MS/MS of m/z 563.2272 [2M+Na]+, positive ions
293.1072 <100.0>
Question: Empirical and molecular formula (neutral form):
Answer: C13H16F2N2O2
Question: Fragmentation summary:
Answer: 293.1072 C13H16F2N2NaO2+
Question: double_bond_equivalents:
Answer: 6
Question: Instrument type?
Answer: Bruker timsTOF Pro 2
Question: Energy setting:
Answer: 40 eV
Question: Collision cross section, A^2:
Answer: 238.0
